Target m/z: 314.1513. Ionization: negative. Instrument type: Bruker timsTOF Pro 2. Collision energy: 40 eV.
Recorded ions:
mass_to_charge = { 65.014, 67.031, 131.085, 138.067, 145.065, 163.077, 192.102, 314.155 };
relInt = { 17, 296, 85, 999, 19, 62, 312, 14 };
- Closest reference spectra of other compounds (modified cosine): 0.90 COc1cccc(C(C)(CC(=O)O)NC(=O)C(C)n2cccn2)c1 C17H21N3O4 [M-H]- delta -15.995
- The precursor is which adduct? [M-H]-
- Formula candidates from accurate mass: C17H21N3O3 (+0.9 ppm), C14H22FN3O4 (-2.7 ppm), C15H18FN7 (-7.0 ppm), C9H26ClN7OS (-7.1 ppm), C17H21F4N (-7.7 ppm); 34 CHNOPSFCl formulas within 10 ppm
- Determine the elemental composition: C17H21N3O3
- Which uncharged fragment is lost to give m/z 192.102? C6H6N2O
- Canonical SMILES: Cc1cccc(CC(CNC(=O)C(C)n2cccn2)C(=O)O)c1
